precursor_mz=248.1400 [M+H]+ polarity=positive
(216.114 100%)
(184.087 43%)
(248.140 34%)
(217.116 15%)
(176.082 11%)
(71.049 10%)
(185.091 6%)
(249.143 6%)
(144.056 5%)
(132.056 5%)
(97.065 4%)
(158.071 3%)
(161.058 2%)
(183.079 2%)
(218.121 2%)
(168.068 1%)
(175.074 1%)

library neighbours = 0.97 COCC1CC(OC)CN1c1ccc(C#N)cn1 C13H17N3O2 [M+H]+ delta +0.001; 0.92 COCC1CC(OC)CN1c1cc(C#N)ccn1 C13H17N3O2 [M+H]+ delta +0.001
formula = C13H17N3O2
fragments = 216.114 C12H14N3O+; 184.087 C11H10N3+; 176.082 C9H10N3O+; 144.056 C8H6N3+; 71.049 C4H7O+
neutral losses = CH4O (methanol) to 216.114
groups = methoxy; nitrile; pyridine; pyrrolidine
smiles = COCC1CC(OC)CN1c1ncccc1C#N
name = 2-[(2S,4R)-4-methoxy-2-(methoxymethyl)pyrrolidin-1-yl]pyridine-3-carbonitrile
instrument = Bruker timsTOF Pro 2
collision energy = 20 eV
ccs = 154.0
